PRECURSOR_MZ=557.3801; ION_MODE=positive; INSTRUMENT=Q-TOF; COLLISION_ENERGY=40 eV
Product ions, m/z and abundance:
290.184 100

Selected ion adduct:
[2M+Na]+
Computed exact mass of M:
267.1947
Chemical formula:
C14H25N3O2
For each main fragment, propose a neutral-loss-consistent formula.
290.184 C14H25N3NaO2+
